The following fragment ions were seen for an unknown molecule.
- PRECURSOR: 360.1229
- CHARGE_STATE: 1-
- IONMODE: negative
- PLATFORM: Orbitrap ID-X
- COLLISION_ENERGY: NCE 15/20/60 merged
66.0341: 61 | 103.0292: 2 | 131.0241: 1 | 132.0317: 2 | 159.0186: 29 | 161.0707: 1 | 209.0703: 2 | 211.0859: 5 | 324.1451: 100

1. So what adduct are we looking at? [M+Cl]-
2. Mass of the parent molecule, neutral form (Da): 325.1539
3. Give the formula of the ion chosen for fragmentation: C17H19ClN5O2-
4. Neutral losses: ClH (hydrogen chloride) to 324.1451
5. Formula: C17H19N5O2
6. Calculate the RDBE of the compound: 11
7. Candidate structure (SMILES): CC(C)n1nnc2ccc(NC(=O)CCn3cccc3)cc2c1=O
